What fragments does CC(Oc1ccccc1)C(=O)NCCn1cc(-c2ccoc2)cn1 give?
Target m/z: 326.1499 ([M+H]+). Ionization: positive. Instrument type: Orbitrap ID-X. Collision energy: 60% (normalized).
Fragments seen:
99.068 999 C5H9NO+
98.060 371 C5H8NO+
121.065 318 C8H9O+
44.049 64 C2H6N+
93.070 63 C7H9+
72.044 60 C3H6NO+
192.102 36 C11H14NO2+
95.049 35 C6H7O+
70.065 33 C4H8N+
55.018 21 C3H3O+
